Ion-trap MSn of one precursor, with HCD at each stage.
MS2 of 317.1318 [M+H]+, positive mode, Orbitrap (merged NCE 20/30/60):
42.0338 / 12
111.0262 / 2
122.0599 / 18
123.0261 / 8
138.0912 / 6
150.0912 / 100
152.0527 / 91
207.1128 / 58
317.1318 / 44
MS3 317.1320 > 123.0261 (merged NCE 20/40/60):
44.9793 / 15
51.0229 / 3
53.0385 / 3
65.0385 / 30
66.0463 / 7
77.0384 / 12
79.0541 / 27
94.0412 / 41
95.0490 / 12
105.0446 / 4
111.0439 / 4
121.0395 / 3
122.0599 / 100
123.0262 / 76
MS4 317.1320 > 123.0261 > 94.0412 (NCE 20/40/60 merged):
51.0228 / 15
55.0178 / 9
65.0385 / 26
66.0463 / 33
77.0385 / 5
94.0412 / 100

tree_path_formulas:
C17H21N2O2S+ -(C10H14N2O2)-> C7H7S+
Formula: C17H20N2O2S
Smiles: c12ccsc1CCN(CC(=O)Nc1ccc(OCC)cc1)C2
